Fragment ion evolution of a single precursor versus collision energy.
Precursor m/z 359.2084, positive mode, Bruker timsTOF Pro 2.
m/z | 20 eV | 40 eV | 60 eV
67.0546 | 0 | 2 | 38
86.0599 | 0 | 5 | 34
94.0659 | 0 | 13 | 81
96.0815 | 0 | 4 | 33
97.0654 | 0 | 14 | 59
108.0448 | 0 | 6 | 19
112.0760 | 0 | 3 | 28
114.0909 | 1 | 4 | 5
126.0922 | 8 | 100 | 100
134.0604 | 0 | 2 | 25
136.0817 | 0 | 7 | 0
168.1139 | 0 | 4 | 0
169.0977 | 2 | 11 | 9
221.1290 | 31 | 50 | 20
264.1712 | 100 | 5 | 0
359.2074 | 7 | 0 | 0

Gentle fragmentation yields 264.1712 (C14H22N3O2+) as the main ion, while stronger fragmentation makes 126.0922 (C7H12NO+) the main ion.
What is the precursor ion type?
[M+H]+
Major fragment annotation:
264.1712 C14H22N3O2+, 221.1290 C12H17N2O2+, 134.0604 C8H8NO+, 126.0922 C7H12NO+, 112.0760 C6H10NO+, 108.0448 C6H6NO+, 97.0654 C6H9O+, 96.0815 C6H10N+
From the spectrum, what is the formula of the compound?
C19H26N4O3
What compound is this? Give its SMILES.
COC1CC(COc2cccnc2)N(Cc2nc(C3CCCC3)no2)C1
